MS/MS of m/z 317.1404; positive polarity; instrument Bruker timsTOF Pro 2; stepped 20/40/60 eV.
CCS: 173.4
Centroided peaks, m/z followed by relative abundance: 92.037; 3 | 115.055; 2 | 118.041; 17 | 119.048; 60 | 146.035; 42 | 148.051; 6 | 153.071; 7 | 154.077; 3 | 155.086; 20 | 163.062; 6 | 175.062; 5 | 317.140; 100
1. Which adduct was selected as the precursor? [M+H]+
2. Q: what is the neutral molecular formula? C19H16N4O
3. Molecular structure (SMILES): O=C(NCCc1cccc2ccccc12)c1cnc2[nH]cnc2c1
